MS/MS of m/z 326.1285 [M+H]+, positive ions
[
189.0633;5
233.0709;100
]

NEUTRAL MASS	325.1215
FORMULA	C21H15N3O
PRECURSOR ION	C21H16N3O+
GROUPS	amide; nitrile; benzene ring
SMILES	N#Cc1ccc(C=Nc2ccccc2C(=O)Nc2ccccc2)cc1
INSTRUMENT	Orbitrap ID-X
COLLISION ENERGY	NCE 30%
